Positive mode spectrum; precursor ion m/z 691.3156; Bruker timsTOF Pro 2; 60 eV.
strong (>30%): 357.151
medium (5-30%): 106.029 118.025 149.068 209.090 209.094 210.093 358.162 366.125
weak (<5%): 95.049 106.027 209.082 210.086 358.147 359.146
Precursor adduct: [2M+Na]+
What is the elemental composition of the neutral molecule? C14H21F3N4O2
Unsaturation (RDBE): 5
What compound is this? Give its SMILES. Cc1cc(CN(C)C(=O)NCC2CCN(CC(F)(F)F)C2)no1
